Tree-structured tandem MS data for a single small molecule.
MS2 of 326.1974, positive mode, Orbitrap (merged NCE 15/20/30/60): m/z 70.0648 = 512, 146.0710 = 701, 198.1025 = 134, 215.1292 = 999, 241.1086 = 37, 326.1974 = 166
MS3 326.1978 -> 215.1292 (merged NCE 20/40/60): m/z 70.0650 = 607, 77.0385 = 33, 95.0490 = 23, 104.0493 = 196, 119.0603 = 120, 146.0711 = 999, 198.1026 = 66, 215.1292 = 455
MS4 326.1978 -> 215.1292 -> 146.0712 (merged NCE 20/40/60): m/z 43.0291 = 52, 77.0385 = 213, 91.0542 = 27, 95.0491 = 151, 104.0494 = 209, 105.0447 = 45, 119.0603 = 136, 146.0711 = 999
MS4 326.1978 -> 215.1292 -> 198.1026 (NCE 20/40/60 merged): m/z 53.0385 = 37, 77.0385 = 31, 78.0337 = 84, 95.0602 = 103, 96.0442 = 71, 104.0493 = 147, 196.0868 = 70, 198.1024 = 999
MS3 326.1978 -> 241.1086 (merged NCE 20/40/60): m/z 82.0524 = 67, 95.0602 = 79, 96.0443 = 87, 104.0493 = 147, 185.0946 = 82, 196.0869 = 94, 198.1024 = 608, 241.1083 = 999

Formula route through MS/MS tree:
C18H24N5O+ -(C6H9NO)-> C12H15N4+ -(C4H7N)-> C8H8N3+
C18H24N5O+ -(C6H9NO)-> C12H15N4+ -(H3N)-> C12H12N3+
C18H24N5O+ -(C5H11N)-> C13H13N4O+
Q: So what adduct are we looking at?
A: [M+H]+
Q: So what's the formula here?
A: C18H23N5O
Q: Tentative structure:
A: O=C(NC1CCCC1)N1CCCC1c1nc(-c2ccccc2)n[nH]1
